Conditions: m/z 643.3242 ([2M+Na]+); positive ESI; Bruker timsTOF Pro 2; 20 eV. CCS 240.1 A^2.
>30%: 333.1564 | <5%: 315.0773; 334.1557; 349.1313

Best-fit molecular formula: C19H22N2O2
